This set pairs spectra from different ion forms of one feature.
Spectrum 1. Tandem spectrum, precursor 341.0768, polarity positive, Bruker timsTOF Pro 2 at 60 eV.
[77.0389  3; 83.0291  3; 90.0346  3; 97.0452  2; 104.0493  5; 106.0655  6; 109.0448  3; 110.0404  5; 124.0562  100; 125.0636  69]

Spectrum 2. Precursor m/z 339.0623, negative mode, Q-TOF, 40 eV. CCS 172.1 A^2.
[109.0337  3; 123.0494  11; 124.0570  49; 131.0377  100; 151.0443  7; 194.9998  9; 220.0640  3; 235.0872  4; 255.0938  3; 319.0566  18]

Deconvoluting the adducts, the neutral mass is 340.0695 from 341.0768 as [M+H]+, 340.0696 from 339.0623 as [M-H]-.
formula: C15H14F2N2O3S
fragments: from the [M-H]- precursor, 319.0566 C15H12FN2O3S-; 131.0377 C8H5NO-; 124.0570 C7H7FN-
smiles: CC(=O)Nc1cc(S(=O)(=O)Nc2cc(C)ccc2F)ccc1F
name: N-{2-fluoro-5-[(2-fluoro-5-methylphenyl)sulfamoyl]phenyl}acetamide
